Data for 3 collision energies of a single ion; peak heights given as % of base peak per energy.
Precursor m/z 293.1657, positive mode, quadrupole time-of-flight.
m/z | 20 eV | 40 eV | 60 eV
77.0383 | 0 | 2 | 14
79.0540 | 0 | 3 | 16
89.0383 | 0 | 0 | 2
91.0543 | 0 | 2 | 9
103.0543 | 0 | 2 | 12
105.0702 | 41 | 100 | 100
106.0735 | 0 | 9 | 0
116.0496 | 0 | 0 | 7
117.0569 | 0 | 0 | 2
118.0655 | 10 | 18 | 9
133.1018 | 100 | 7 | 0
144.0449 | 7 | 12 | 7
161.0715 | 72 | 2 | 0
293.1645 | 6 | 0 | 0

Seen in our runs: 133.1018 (C10H13+) tops the low-energy scan, 105.0702 (C8H9+) tops the high-energy scan.
{"adduct": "[M+H]+", "fragments": "161.0715 C9H9N2O+; 144.0449 C9H6NO+; 133.1018 C10H13+; 118.0655 C8H8N+; 105.0702 C8H9+; 103.0543 C8H7+; 79.0540 C6H7+; 77.0383 C6H5+", "formula": "C19H20N2O", "smiles": "CCC(NC(=O)c1c[nH]c2ccccc12)c1ccc(C)cc1"}
